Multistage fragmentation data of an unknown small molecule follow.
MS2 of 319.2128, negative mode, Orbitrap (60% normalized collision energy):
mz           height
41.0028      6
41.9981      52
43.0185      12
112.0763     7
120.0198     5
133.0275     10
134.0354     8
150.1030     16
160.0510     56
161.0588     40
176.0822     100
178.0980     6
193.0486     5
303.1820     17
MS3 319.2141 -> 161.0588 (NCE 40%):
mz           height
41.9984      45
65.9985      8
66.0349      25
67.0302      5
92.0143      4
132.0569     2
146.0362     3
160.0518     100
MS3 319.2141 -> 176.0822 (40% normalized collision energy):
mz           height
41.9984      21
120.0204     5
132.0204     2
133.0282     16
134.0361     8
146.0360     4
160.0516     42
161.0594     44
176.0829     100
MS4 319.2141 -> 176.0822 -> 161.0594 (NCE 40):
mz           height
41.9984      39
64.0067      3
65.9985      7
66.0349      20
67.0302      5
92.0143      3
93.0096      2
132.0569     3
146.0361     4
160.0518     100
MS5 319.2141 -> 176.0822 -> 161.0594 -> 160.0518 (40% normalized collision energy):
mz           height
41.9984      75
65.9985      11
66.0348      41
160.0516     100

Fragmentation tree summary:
C17H27N4O2- -(C9H20NO)-> C8H7N3O-
C17H27N4O2- -(C8H17NO)-> C9H10N3O- -(CH3)-> C8H7N3O- -(H)-> C8H6N3O-
adduct: [M-H]-
formula: C17H28N4O2
smiles: CCOCC1CCCN(C(=O)Nc2cnc(C(C)(C)C)nc2)C1
